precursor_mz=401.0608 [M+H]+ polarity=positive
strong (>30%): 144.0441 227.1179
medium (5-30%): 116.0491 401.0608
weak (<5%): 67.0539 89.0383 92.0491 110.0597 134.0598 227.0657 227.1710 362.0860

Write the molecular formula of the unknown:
C18H17BrN4O2
Propose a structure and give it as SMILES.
O=C(c1cc2ccccn2c1)N1CCCC(Oc2ncc(Br)cn2)C1
Which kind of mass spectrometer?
Orbitrap ID-X
Which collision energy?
merged NCE 15/20/60
